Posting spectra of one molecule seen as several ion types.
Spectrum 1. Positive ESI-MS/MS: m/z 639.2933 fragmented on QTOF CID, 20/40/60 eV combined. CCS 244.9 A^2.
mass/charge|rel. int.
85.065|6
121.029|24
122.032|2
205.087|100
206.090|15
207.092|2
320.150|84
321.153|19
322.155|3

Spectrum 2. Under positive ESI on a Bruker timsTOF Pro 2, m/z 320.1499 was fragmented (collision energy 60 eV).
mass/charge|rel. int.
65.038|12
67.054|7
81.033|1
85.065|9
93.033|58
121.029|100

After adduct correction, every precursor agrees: 319.1430 from 639.2933 as [2M+H]+; 319.1426 from 320.1499 as [M+H]+.
formula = C17H21NO5
fragments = from the [2M+H]+ precursor, 320.150 C17H22NO5+; 205.087 C12H13O3+; 121.029 C7H5O2+; 85.065 C5H9O+
smiles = O=C(O)C1CCCN1C(=O)c1ccc(OCC2CCCO2)cc1
